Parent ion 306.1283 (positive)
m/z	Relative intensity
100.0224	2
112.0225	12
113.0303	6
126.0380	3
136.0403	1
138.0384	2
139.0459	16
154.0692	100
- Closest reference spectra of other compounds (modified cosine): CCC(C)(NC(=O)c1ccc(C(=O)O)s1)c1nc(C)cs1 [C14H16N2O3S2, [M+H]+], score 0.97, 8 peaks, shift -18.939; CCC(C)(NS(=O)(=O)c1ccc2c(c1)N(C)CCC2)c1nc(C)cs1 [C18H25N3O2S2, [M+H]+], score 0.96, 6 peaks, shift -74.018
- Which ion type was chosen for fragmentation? [M+H]+
- Candidate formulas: C12H18ClF2N5 (-2.8 ppm), C15H19N3O2S (+4.0 ppm), C14H21ClFNO3 (+5.3 ppm), C9H22Cl2FN5O (+8.1 ppm); 42 CHNOPSFCl formulas within 10 ppm
- Neutral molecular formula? C15H19N3O2S
- Annotate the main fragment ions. 154.0692 C8H12NS+, 139.0459 C7H9NS+, 126.0380 C6H8NS+
- Fragment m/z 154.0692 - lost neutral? C7H8N2O2
- Structure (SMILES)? CCC(C)(NC(=O)c1cc(C2CC2)on1)c1nc(C)cs1
- What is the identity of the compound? 5-cyclopropyl-N-[2-(4-methyl-1,3-thiazol-2-yl)butan-2-yl]-1,2-oxazole-3-carboxamide
- MS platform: Bruker timsTOF Pro 2
- Which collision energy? 40 eV
- CCS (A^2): 174.6
